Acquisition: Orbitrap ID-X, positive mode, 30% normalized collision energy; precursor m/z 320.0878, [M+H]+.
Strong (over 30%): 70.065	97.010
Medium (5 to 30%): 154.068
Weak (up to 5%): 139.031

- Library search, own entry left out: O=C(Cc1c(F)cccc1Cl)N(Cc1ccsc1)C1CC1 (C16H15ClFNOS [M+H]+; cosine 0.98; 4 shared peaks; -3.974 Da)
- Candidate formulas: C13H19FNO3PS (-0.6 ppm), C12H13ClF3N5 (-2.0 ppm), C17H18ClNOS (+2.4 ppm), C7H16ClF2N7OS (+3.6 ppm), C12H18NO7P (-4.9 ppm); 34 CHNOPSFCl formulas within 5 ppm
- Which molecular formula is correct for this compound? C17H18ClNOS
- Assigned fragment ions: 154.068 C8H12NS+; 97.010 C5H5S+; 70.065 C4H8N+
- Neutral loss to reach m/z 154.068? C9H7ClO
- What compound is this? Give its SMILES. O=C(CCc1cccc(Cl)c1)N(Cc1ccsc1)C1CC1
